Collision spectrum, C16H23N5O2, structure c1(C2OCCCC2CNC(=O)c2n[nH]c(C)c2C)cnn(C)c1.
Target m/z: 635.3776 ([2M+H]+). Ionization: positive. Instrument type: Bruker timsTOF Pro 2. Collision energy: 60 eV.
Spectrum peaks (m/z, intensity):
95.062=0.04|123.055=0.23|135.092=0.47|152.082=0.07|161.107=0.12|167.119=1.00|179.119=0.53
